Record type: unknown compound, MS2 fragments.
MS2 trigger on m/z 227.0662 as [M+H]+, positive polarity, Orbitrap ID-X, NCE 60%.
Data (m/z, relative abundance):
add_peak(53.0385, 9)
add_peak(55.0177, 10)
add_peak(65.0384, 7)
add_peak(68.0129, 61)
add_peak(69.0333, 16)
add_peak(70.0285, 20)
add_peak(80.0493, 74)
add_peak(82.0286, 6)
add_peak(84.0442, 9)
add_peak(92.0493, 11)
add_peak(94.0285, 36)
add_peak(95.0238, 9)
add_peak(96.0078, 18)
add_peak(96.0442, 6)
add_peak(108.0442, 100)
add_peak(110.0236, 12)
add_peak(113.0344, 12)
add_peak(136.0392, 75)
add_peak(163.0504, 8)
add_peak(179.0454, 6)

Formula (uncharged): C9H10N2O5. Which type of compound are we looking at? Pyrimidines and pyrimidine derivatives. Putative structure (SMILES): O=c1ccn2c(n1)OC1C(O)C(CO)OC12.
